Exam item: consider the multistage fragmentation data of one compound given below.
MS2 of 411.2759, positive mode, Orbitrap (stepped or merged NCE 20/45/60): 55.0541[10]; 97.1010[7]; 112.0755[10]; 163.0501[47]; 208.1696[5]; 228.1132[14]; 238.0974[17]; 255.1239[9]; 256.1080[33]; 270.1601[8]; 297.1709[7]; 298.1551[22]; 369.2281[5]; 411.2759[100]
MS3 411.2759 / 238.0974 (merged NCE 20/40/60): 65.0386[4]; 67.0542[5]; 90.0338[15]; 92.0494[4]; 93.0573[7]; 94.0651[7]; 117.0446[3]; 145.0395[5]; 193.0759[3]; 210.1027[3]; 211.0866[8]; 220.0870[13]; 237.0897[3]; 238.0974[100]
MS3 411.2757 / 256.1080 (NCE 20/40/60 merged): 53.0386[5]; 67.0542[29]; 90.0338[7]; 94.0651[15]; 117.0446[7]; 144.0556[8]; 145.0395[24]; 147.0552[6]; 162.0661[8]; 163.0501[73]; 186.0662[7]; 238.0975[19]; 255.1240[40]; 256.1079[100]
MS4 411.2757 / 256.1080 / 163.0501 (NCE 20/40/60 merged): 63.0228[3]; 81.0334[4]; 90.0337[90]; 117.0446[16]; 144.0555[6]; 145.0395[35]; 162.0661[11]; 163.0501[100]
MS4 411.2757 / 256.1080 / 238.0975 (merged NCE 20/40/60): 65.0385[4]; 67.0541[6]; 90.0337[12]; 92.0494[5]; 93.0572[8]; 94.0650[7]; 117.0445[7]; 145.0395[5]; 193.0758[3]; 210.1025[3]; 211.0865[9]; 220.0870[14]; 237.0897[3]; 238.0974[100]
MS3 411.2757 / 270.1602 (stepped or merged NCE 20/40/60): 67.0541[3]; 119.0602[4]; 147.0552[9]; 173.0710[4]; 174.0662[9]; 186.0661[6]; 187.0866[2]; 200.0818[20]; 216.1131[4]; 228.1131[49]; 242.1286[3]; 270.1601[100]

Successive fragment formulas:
C24H35N4O2+, minus C10H23NO gives C14H12N3O+
C24H35N4O2+, minus C10H21N gives C14H14N3O2+, minus H2O gives C14H12N3O+
C24H35N4O2+, minus C8H15NO gives C16H20N3O+
Q: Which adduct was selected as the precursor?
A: [M+H]+
Q: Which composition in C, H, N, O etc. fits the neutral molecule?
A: C24H34N4O2
Q: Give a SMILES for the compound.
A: CCCOc1nc2ccccc2nc1N1CCCC(C(=O)NC2CCCCC2C)C1
